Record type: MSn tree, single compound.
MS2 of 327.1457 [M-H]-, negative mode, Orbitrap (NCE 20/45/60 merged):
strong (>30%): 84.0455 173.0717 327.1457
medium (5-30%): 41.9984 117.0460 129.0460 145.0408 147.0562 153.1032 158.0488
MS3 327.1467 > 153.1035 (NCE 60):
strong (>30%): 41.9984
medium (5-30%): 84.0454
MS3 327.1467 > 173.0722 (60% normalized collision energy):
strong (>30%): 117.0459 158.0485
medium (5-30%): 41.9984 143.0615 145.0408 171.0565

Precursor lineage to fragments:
C17H19N4O3- -(C9H6N2O2)-> C8H13N2O-
C17H19N4O3- -(C7H10N2O2)-> C10H9N2O-
formula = C17H20N4O3
smiles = O=C1CC(C(=O)N2CCN(C(=O)C3CC3)CC2)c2cccnc2N1
